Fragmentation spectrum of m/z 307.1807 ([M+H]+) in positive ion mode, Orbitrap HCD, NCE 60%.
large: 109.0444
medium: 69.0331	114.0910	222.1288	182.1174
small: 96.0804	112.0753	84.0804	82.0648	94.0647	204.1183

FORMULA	C17H23FN2O2
SMILES	O=C(NC1CN(Cc2cccc(F)c2)CCC1CO)C1CC1
